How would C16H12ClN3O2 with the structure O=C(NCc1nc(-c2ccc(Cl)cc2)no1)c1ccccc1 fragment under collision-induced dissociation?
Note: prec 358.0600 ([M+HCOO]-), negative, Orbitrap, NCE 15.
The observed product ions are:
TALL (30-100%): 175.0505 312.0539 [C16H11ClN3O2-]
MEDIUM (5-30%): 44.9977
SHORT (0-5%): 41.9980 [CNO-] 120.0449 [C7H6NO-]
